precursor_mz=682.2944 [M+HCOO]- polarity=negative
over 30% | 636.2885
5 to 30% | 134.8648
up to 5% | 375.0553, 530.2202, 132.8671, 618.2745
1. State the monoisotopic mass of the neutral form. 637.2974
2. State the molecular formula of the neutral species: C38H43N3O4S
3. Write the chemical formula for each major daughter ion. 636.2885 C38H42N3O4S-
4. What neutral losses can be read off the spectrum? CH2O2 (formic acid from the adduct) to 636.2885
5. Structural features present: carboxylic acid; thioether; benzene ring; pyridine; indole
6. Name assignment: Fiboflapon
7. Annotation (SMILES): CCOc1ccc(-c2ccc(Cn3c(CC(C)(C)C(=O)O)c(SC(C)(C)C)c4cc(OCc5ccc(C)cn5)ccc43)cc2)cn1
8. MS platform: Orbitrap ID-X
9. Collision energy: NCE 20%
